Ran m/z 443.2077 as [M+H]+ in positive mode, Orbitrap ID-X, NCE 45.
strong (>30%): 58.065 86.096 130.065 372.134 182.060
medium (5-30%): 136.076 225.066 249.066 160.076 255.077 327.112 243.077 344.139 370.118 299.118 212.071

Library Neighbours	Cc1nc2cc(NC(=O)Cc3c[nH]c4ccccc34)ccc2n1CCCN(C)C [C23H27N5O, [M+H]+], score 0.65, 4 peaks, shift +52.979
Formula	C26H26N4O3
Fragments	372.134 C22H18N3O3+, 255.077 C14H11N2O3+, 249.066 C15H9N2O2+, 225.066 C13H9N2O2+, 160.076 C10H10NO+, 130.065 C9H8N+, 86.096 C5H12N+, 58.065 C3H8N+
Diagnostic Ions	130.065 = indolylmethyl (quinolinium); 58.065 = dimethyliminium
Rdbe	16
Class	Organoheterocyclic compounds > Indoles and derivatives > N-alkylindoles
Smiles	c1(OC)ccc2c(c1)c(C1=C(c3c[nH]c4ccccc34)C(=O)NC1=O)cn2CCCN(C)C
